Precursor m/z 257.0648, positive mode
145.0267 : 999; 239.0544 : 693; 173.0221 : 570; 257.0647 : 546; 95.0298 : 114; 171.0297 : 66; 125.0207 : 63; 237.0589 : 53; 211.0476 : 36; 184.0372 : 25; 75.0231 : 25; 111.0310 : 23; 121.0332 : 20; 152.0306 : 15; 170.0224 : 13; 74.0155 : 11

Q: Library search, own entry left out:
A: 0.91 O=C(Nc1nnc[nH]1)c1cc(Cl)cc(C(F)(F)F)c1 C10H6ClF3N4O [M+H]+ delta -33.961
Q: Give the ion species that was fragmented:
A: [M+H]+
Q: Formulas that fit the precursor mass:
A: C10H7F3N4O (+1.3 ppm), C12H11ClF2N2 (-1.4 ppm), C13H6F2N4 (+5.7 ppm), C9H12ClF3N2O (-5.9 ppm), C6H14FN4O2PS (+6.3 ppm); 26 CHNOPSFCl formulas within 10 ppm
Q: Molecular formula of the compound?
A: C10H7F3N4O
Q: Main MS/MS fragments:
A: 239.0544 C10H6F3N4+; 173.0221 C8H4F3O+; 145.0267 C7H4F3+
Q: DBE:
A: 8
Q: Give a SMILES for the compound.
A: O=C(Nc1nnc[nH]1)c1cccc(C(F)(F)F)c1
Q: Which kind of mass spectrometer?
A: Bruker timsTOF Pro 2
Q: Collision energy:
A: 20/40/60 eV combined
Q: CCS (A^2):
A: 157.0
